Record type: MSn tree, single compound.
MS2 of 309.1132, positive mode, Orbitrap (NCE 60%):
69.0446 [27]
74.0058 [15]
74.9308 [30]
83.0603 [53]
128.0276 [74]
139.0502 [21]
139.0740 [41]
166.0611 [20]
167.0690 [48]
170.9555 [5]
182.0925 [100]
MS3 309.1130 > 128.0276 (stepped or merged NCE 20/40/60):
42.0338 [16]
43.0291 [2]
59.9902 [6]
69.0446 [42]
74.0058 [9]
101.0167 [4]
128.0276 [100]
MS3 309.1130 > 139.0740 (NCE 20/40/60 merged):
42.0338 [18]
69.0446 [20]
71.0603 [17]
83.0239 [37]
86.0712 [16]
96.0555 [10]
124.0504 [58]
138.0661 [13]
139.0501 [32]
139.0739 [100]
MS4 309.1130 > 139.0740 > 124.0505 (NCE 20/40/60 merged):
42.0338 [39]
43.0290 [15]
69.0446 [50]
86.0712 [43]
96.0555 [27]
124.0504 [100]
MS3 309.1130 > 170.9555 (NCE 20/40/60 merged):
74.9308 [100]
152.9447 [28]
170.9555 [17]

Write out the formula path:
C12H17N6O2S+ -(C8H11N3O2)-> C4H6N3S+
C12H17N6O2S+ -(C6H8N3OS)-> C6H9N3O+ -(CH3)-> C5H6N3O+
Q: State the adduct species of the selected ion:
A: [M+H]+
Q: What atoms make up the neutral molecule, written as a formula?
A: C12H16N6O2S
Q: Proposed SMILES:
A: COc1cc(OC)nc(N2CCN(c3cnsn3)CC2)n1
